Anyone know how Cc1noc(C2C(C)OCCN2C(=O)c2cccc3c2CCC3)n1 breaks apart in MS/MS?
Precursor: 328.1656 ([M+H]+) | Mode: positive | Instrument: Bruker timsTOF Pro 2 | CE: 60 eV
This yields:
over 30%: 91.054 [C7H7+],115.055 [C9H7+],117.070 [C9H9+]. 5 to 30%: 145.065 [C10H9O+].
